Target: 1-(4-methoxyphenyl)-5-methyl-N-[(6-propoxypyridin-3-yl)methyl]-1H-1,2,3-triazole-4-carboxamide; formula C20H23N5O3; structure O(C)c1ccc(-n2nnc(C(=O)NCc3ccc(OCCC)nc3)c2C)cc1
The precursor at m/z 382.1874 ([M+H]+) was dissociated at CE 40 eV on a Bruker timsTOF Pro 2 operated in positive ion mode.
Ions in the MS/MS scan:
LARGE (above 30% of base peak):
108.0446 188.0712
MEDIUM (5-30%):
147.0688 151.0508 160.0762 162.0905 173.0483 216.0776
